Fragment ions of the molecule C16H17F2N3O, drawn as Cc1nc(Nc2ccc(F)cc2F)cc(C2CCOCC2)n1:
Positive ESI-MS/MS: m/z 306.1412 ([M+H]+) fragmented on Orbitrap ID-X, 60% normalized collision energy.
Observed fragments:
"M/Z","rel. int."
"80.049","0.138"
"108.081","0.328"
"247.104","0.156"
"248.099","0.163"
"259.092","0.432"
"260.099","1.000"
"261.107","0.242"
"272.100","0.182"
"273.107","0.266"
"276.131","0.260"
"288.131","0.482"
"306.142","0.308"
